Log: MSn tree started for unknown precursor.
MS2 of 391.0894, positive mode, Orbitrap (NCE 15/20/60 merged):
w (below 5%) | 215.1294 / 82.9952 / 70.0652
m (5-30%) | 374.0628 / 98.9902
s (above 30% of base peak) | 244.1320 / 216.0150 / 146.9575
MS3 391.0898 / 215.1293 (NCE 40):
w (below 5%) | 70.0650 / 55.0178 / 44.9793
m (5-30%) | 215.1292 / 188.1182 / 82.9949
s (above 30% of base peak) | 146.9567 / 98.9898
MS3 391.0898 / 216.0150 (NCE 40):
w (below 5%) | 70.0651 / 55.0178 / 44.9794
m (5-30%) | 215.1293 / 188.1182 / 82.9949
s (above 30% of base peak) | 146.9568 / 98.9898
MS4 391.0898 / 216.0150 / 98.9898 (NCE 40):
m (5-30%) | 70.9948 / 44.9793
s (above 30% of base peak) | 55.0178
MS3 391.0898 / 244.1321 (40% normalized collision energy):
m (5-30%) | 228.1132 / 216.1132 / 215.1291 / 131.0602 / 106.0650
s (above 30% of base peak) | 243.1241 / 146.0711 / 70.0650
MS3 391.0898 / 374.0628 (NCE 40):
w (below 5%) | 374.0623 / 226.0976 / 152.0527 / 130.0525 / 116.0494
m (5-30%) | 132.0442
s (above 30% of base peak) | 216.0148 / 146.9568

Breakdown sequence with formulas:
C17H19N4O3S2+, minus C5H4O3S2 gives C12H15N4+
C17H19N4O3S2+, minus C9H9N3O gives C8H10NO2S2+
C17H19N4O3S2+, minus H3N gives C17H16N3O3S2+
Adduct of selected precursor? [M+H]+. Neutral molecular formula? C17H18N4O3S2. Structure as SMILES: NCc1ccc(-c2noc(C3CCCN3S(=O)(=O)c3cccs3)n2)cc1.
